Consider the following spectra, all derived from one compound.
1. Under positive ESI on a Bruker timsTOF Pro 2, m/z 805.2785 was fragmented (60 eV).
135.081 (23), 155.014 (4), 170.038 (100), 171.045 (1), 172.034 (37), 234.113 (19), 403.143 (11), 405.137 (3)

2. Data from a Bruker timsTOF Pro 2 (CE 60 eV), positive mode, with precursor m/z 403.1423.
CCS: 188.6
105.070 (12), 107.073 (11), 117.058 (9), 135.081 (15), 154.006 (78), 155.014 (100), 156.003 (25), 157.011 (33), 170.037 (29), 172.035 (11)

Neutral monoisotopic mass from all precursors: 402.1356 from 805.2785 as [2M+H]+, 402.1350 from 403.1423 as [M+H]+.
Composition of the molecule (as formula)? C21H23ClN2O4. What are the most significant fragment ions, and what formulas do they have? from the [2M+H]+ precursor, 234.113 C13H16NO3+; 170.038 C8H9ClNO+; 135.081 C9H11O+. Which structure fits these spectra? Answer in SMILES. COc1ccc(CCNC(=O)C2CC(=O)N(c3cc(Cl)ccc3OC)C2)cc1. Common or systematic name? 1-(5-chloro-2-methoxyphenyl)-N-[2-(4-methoxyphenyl)ethyl]-5-oxopyrrolidine-3-carboxamide.
